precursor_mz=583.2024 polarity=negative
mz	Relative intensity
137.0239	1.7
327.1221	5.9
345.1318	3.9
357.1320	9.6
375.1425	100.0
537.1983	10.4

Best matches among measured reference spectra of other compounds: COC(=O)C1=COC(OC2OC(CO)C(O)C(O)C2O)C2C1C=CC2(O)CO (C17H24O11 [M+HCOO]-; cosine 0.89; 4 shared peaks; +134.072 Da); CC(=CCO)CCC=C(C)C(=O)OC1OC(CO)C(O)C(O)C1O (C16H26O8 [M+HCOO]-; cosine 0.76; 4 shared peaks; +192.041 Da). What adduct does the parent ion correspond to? [M+HCOO]-. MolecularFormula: C26H34O12. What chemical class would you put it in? Lignans, neolignans and related compounds > Lignan glycosides. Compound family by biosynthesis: Shikimates and Phenylpropanoids > Lignans > Furanoid lignans. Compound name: challenge-125. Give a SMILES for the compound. COc1cc(C(O)C2COC(c3ccc(OC4OC(CO)C(O)C(O)C4O)c(OC)c3)C2CO)ccc1O. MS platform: Orbitrap ID-X. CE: NCE 15.
